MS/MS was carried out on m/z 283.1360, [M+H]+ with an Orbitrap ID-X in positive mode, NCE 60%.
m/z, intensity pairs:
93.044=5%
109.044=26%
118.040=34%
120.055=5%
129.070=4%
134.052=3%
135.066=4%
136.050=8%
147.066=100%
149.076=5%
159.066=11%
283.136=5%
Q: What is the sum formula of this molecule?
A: C16H15FN4
Q: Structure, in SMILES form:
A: n1cnc2[nH]ccc2c1N1CCC(c2ccccc2F)C1
